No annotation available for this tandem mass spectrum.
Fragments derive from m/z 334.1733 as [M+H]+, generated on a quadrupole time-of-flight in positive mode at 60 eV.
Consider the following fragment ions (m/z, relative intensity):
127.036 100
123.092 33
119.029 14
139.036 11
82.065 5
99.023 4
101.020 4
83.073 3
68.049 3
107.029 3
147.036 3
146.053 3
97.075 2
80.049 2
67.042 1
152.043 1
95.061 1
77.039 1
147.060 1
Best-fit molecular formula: C18H21F2N3O. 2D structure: Cc1n[nH]c(C)c1C(C)C(=O)NCC1(c2c(F)cccc2F)CC1.
